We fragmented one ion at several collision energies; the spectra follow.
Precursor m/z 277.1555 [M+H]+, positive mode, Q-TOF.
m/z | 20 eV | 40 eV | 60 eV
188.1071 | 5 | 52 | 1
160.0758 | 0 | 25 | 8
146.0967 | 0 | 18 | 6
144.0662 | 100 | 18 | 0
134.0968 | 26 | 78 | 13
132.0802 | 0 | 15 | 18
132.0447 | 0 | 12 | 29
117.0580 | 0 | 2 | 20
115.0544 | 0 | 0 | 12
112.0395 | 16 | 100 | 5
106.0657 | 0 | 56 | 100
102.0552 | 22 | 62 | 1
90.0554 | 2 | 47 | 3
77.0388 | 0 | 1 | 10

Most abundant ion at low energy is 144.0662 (C6H10NO3+); at high energy it is 106.0657 (C7H8N+).
Top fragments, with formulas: 188.1071 C12H14NO+, 160.0758 C10H10NO+, 146.0967 C10H12N+, 144.0662 C6H10NO3+, 134.0968 C9H12N+, 132.0802 C9H10N+, 132.0447 C8H6NO+, 117.0580 C8H7N+. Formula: C15H20N2O3. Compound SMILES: COCC(=O)NCCC(=O)N1CCCc2ccccc21.
